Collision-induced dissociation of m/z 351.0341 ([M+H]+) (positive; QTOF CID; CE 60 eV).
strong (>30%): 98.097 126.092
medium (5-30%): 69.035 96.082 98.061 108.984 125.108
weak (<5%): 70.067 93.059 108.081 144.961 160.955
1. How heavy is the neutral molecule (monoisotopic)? 350.0259
2. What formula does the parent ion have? C13H17Cl2N2O3S+
3. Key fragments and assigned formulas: 144.961 C6H3Cl2+; 126.092 C7H12NO+; 125.108 C7H13N2+; 108.984 C6H2Cl+; 98.097 C6H12N+; 98.061 C5H8NO+; 96.082 C6H10N+; 69.035 C4H5O+
4. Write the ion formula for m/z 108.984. C6H2Cl+
5. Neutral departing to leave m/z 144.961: C7H14N2O3S
6. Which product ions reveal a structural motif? 70.067 = pyrrolinium (proline/pyrrolidine immonium)
7. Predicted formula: C13H16Cl2N2O3S
8. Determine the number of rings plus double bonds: 6
9. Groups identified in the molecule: lactam; sulfonamide; benzene ring; aryl chloride
10. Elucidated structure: CC(CN1CCCC1=O)NS(=O)(=O)c1c(Cl)cccc1Cl
